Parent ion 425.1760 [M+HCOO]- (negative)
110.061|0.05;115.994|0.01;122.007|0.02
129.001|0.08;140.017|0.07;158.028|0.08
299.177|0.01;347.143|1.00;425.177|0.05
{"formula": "C19H28N2O4S", "smiles": "CCC(CCc1ccccc1)NC(=O)N1CC2C(OC)CS(=O)(=O)C2C1", "instrument": "Bruker timsTOF Pro 2", "collision_energy": "20/40/60 eV combined", "ccs": "212.2"}
